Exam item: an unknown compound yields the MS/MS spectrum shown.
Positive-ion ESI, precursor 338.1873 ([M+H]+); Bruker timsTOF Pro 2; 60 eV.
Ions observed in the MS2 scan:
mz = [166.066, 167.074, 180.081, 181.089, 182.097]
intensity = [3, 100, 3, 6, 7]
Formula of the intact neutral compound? C20H23N3O2. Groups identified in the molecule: amide, benzene ring, pyridine. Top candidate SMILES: CC(=O)N1CC(C(=O)N(C)C(c2ccc(C)cc2)c2ccccn2)C1.
